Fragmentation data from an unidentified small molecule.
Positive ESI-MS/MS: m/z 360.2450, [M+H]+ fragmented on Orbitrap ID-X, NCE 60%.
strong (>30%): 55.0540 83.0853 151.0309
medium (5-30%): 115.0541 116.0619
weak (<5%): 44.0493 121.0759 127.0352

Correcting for [M+H]+, the parent compound comes out at 360.2450 - 1.0073 = 359.2377 Da.
Within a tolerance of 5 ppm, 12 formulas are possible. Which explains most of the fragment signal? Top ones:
C23H34ClN -0.7 ppm, 98%
C18H31F2N3O2 -2.0 ppm, 96%
C24H29N3 +4.4 ppm, 73%
Formula C23H34ClN matches the most product ion signal (-0.7 ppm, 7 rings plus double bonds).
Identify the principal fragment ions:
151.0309 C9H8Cl+, loss of C14H27N
116.0619 C9H8+, loss of C14H27ClN
115.0541 C9H7+, loss of C14H28ClN
83.0853 C6H11+, loss of C17H24ClN
55.0540 C4H7+, loss of C19H28ClN
Compound: CCN(CC=Cc1ccc(C2CCCCC2)c(Cl)c1)C1CCCCC1; Formula: C23H34ClN
